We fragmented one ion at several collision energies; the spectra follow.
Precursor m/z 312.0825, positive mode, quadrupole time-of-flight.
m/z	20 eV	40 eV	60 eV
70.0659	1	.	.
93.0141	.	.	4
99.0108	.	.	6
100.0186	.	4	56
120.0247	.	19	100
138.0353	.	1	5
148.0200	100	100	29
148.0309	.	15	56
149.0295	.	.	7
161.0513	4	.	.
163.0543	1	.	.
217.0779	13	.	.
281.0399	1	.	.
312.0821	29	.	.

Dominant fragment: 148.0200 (C8H3FNO+) at low energy, 120.0247 (C7H3FN+) at high energy.
Question: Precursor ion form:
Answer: [M+H]+
Question: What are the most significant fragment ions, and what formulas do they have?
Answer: 217.0779 C12H10FN2O+, 148.0200 C8H3FNO+, 120.0247 C7H3FN+, 100.0186 C7H2N+
Question: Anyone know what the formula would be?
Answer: C13H14FN3O3S
Question: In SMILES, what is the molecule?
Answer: CNS(=O)(=O)C1CCN(C(=O)c2ccc(F)c(C#N)c2)C1
Question: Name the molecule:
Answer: 1-(3-cyano-4-fluorobenzoyl)-N-methylpyrrolidine-3-sulfonamide
